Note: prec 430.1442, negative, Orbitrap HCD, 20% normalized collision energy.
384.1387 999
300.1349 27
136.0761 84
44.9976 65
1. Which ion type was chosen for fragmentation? [M+HCOO]-
2. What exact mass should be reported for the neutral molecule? 385.1460
3. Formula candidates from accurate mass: C20H23N3O3S (0.0 ppm), C15H26F2NO6P (-1.5 ppm), C17H27ClF3NOS (+1.6 ppm), C12H27N5O5S2 (+1.7 ppm); 55 CHNOPSFCl formulas within 5 ppm
4. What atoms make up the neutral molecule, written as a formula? C20H23N3O3S
5. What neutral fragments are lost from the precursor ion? CH2O2 (formic acid from the adduct) to 384.1387
6. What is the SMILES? COc1ccc(C)cc1NC(=O)N1CC2CC(NC(=O)c3cccs3)C1C2
